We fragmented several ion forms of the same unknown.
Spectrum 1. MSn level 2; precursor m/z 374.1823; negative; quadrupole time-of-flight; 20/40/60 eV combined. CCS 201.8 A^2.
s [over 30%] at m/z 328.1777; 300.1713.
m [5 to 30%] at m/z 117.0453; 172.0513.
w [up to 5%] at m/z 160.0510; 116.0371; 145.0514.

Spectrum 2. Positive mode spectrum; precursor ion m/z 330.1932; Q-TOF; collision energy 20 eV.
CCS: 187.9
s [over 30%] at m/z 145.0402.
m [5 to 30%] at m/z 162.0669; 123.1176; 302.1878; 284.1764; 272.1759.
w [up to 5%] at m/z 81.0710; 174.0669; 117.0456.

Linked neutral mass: 329.1841 from 374.1823 as [M+HCOO]-, 329.1859 from 330.1932 as [M+H]+
{"formula": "C17H23N5O2", "fragments": "from the [M+HCOO]- precursor, 328.1777 C17H22N5O2-", "smiles": "CC1(C)CCC(CCNC(=O)c2cccc(-n3cnnn3)c2)OC1"}
